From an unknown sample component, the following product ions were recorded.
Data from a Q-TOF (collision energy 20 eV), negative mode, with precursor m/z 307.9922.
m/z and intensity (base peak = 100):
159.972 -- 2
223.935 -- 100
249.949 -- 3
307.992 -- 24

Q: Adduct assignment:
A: [M-H]-
Q: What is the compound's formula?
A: C11H13Cl2NO3S
Q: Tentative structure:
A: CC1(O)CC(NS(=O)(=O)c2cc(Cl)cc(Cl)c2)C1
